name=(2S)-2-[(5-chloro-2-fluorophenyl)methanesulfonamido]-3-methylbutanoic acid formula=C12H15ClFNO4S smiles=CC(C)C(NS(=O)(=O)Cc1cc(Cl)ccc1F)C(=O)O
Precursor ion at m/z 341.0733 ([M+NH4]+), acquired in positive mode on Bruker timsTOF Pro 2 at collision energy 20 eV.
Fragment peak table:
strong (>30%): 143.0061 [C7H5ClF+] 260.0859
medium (5-30%): 214.0831
